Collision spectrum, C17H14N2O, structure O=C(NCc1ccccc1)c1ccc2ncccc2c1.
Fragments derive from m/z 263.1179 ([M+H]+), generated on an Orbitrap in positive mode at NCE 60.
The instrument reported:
91.0539 [13] [C7H7+] 103.0539 [5] 117.0570 [2] [C8H7N+] 128.0493 [3] [C9H6N+]
129.0570 [100] [C9H7N+] 130.0648 [70] [C9H8N+] 155.0600 [14] [C10H7N2+] 158.0597 [21] [C10H8NO+]
173.0708 [10] [C10H9N2O+] 185.0707 [4] [C11H9N2O+] 261.1022 [2]
